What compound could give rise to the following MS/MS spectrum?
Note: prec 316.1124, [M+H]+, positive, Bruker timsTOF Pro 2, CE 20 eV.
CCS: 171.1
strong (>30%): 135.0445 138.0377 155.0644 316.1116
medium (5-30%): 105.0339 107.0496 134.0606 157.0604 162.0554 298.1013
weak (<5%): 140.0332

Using [M+H]+, the arithmetic 316.1124 - 1.0073 gives 315.1051 Da for M.
Within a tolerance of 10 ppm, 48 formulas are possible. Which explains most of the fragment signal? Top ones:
C13H18FN3O3S -0.5 ppm, 99%
C14H22NO3PS -2.2 ppm, 97%
C16H17N3O2S +3.1 ppm, 97%
C9H14FN9OS +8.0 ppm, 97%
Parsimony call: C16H17N3O2S (+3.1 ppm, RDBE 10) beats C13H18FN3O3S, which covers the fragments equally but needs more heteroatom kinds.
Proposed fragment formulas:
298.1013 C16H16N3OS+, loss of water (H2O)
162.0554 C9H8NO2+, loss of C7H10N2S
155.0644 C7H11N2S+, loss of C9H7NO2
138.0377 C7H8NS+, loss of C9H10N2O2
134.0606 C8H8NO+, loss of C8H10N2OS
107.0496 C7H7O+, loss of C9H11N3OS
105.0339 C7H5O+, loss of C9H13N3OS; benzoyl
Formula C16H17N3O2S - structure c1(CNC(=O)CNC(=O)c2ccccc2)csc(C2CC2)n1.
